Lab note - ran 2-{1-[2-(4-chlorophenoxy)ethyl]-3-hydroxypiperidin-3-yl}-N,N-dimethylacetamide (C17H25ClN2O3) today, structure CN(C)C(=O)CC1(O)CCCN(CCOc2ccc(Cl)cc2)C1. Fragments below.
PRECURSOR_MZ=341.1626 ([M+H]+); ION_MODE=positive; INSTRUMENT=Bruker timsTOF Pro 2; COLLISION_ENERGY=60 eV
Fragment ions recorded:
95.074:100 108.082:60 94.066:50 122.097:40 123.105:30 80.051:22 91.055:13 250.100:11 82.066:11 111.000:8 155.026:7 72.045:6 120.058:6 127.032:5 152.108:4 79.055:4
